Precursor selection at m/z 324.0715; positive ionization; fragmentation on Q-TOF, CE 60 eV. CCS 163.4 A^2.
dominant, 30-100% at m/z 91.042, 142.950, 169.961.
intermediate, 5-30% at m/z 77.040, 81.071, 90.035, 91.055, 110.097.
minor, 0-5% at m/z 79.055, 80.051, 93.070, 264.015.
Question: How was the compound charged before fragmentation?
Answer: [M+H]+
Question: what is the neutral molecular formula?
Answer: C14H18BrN3O
Question: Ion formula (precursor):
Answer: C14H19BrN3O+
Question: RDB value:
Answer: 7
Question: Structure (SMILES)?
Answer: Brc1ccc(C)nc1C(=O)N1CC2CCCC2(N)C1
Question: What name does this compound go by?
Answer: 2-(3-bromo-6-methylpyridine-2-carbonyl)-octahydrocyclopenta[c]pyrrol-3a-amine
